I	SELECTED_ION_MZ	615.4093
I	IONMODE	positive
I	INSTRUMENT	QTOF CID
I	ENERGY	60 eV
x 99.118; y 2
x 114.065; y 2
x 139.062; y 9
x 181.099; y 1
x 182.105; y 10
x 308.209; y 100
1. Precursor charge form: [2M+H]+
2. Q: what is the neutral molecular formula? C15H25N5O2
3. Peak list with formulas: 308.209 C15H26N5O2+; 182.105 C7H12N5O+; 139.062 C5H7N4O+
4. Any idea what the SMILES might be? CCCCC(CC)C(=O)N(C)Cc1nnc2n1CCNC2=O
